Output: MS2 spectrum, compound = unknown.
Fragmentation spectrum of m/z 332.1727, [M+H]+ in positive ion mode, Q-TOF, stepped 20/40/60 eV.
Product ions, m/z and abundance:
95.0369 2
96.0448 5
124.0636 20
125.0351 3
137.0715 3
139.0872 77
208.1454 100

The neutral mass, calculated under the [M+H]+ assumption, is 332.1727 - 1.0073 = 331.1654 Da.
Mass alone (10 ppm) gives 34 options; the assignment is C16H21N5O3, error +3.0 ppm, RDBE 9.
How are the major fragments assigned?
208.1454 C11H18N3O+, loss of C5H4N2O2
139.0872 C7H11N2O+, loss of C9H11N3O2
125.0351 C5H5N2O2+, loss of C11H17N3O
96.0448 C5H6NO+, loss of C11H16N4O2
Solution: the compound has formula C16H21N5O3 and SMILES Cc1conc1NC(=O)N1CCC(Oc2cccnc2N(C)C)C1.
